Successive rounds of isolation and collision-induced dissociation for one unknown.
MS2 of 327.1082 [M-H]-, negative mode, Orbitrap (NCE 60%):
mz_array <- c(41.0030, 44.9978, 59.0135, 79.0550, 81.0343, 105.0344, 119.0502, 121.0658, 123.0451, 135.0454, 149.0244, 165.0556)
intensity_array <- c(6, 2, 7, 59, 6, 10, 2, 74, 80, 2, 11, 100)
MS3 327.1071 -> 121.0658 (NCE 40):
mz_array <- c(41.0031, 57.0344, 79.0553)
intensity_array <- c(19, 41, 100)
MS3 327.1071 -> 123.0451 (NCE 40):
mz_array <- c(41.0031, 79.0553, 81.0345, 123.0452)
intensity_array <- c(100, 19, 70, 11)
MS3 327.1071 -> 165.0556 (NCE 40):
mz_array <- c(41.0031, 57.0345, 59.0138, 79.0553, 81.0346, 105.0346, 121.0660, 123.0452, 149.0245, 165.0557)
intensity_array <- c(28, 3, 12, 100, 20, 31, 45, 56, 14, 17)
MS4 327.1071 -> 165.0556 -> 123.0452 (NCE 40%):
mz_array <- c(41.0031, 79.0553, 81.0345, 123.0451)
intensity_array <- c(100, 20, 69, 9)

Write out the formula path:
C15H19O8- -(C7H10O7)-> C8H9O-
C15H19O8- -(C8H12O6)-> C7H7O2-
C15H19O8- -(C6H10O5)-> C9H9O3- -(C2H2O)-> C7H7O2-
Formula: C15H20O8
Class: Organic oxygen compounds > Organooxygen compounds > Carbohydrates and carbohydrate conjugates
Smiles: CC(=O)c1c(C)cc(OC2OC(CO)C(O)C(O)C2O)cc1O
